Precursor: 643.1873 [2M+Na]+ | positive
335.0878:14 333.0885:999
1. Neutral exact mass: 310.0987
2. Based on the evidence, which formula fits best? C14H18N2O4S
3. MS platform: Bruker timsTOF Pro 2
4. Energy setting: 20 eV
5. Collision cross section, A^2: 253.8
